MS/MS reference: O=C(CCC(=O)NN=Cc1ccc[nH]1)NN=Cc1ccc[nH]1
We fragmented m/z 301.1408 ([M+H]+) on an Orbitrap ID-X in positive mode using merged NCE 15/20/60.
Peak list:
+++ [over 30%] at m/z 93.0444, 192.0768.
++ [5 to 30%] at m/z 68.0492, 110.0713, 174.0664.
+ [up to 5%] at m/z 55.0176, 56.0493, 66.0335, 100.0390, 301.1413.
